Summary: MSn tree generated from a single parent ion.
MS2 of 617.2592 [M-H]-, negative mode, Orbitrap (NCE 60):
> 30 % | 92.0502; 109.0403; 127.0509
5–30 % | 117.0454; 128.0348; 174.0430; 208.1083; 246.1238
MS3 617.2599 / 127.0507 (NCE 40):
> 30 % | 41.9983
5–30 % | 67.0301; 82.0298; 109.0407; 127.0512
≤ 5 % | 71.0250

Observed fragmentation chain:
C33H37N4O8-, minus C28H30N2O6 gives C5H7N2O2-
Question: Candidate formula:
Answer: C33H38N4O8
Question: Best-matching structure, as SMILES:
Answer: c1ccccc1COC(=O)NC(CCCCNC(=O)CCC(NC(=O)OCc1ccccc1)C(=O)O)C(=O)Nc1ccccc1
